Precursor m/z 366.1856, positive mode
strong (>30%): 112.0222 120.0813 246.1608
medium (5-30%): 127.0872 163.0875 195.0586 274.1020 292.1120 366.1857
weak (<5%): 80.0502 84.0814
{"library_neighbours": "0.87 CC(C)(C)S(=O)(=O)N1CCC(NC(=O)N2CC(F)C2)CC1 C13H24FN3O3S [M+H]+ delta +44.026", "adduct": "[M+H]+", "formula": "C18H27N3O3S", "groups": "sulfonamide; urea; benzene ring; piperidine", "smiles": "CC(C)(C)S(=O)(=O)N1CCC(NC(=O)N2Cc3ccccc3C2)CC1", "instrument": "Bruker timsTOF Pro 2", "collision_energy": "20 eV", "ccs": "185.2"}
